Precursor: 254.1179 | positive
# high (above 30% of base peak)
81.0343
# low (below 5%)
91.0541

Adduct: [M+H-NH3]+. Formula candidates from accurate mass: C16H18N2O2 (+1.3 ppm), C14H23O3P (-4.8 ppm), C10H20F2N2O4 (-7.2 ppm), C12H24ClFO3 (-9.7 ppm); 20 CHNOPSFCl formulas within 10 ppm. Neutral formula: C16H18N2O2. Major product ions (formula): 81.0343 C5H5O+. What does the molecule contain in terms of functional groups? amide, primary amine, benzene ring, furan. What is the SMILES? c1ccc2c(c1)C(C)N(C(=O)c1ccc(CN)o1)CC2. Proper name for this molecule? 1-[5-(1-methyl-1,2,3,4-tetrahydroisoquinoline-2-carbonyl)furan-2-yl]methanamine. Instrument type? Bruker timsTOF Pro 2. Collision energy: 60 eV. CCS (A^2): 165.1.
